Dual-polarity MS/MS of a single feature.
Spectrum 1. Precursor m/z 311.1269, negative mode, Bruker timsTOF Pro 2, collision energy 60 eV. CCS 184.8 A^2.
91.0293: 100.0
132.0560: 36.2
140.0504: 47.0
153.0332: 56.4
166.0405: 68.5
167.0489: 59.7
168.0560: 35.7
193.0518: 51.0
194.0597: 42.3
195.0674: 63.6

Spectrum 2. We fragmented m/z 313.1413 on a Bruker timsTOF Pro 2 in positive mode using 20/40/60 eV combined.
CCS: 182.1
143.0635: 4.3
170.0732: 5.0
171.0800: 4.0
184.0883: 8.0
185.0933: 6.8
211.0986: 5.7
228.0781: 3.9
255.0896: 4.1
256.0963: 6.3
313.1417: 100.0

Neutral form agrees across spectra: 312.1342 from 311.1269 as [M-H]-, 312.1340 from 313.1413 as [M+H]+.
Formula: C15H16N6O2
Fragments: from the [M-H]- precursor, 168.0560 C10H6N3-, 132.0560 C7H6N3-, 91.0293 C5H3N2-
Smiles: CCn1nncc1C=Cc1cc(C(=O)O)c2c(C)nn(C)c2n1
